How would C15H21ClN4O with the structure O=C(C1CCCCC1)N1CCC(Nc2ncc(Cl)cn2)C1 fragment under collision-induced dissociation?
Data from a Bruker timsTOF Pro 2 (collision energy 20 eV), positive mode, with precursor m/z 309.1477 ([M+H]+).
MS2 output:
30-100%	199.0752 309.1486
5-30%	83.0864
0-5%	111.0812 182.0487 291.1376
CCS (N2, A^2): 175.8
